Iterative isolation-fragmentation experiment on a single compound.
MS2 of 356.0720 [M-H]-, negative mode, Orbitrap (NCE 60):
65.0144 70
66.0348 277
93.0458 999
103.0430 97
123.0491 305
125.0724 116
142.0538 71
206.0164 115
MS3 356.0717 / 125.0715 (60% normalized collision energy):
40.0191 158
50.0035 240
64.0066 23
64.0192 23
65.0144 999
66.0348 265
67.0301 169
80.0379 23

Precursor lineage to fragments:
C14H15FN3O5S-, minus C8H6FNO4S gives C6H9N2O-
Formula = C14H16FN3O5S
Smiles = COCCn1cc(S(=O)(=O)Nc2c(F)ccc(C)c2C(=O)O)cn1
Name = 3-fluoro-2-[1-(2-methoxyethyl)-1H-pyrazole-4-sulfonamido]-6-methylbenzoic acid
